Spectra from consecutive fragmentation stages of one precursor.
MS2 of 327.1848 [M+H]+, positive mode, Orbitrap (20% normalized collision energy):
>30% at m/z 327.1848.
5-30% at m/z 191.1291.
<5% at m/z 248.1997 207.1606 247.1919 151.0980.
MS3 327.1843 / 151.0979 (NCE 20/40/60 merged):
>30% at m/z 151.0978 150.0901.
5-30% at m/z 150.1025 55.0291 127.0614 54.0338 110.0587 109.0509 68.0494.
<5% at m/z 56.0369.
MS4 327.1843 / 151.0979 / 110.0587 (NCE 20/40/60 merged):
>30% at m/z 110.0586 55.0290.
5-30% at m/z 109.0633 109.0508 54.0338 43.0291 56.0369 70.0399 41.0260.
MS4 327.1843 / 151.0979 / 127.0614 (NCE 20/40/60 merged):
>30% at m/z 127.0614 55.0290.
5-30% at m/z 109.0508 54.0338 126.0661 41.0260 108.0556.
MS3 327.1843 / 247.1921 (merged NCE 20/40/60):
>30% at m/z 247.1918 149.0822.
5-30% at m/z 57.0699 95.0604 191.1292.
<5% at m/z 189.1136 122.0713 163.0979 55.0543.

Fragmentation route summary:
C15H27N4O2S+, minus C8H16O2S gives C7H11N4+, minus C3H5 gives C4H6N4+
C15H27N4O2S+, minus CH4O2S gives C14H23N4+
1. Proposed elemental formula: C15H26N4O2S
2. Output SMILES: C=CCn1c(CS(C)(=O)=O)nnc1N1CCC(C(C)(C)C)C1
